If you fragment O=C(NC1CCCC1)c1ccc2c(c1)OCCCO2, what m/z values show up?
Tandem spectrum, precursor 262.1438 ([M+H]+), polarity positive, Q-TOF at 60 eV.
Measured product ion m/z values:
strong (>30%): 77.0393 81.0341 93.0339 94.0413 95.0497 109.0288 121.0285
medium (5-30%): 105.0707 107.0134 123.0444 137.0246 149.0236
CCS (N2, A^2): 163.7
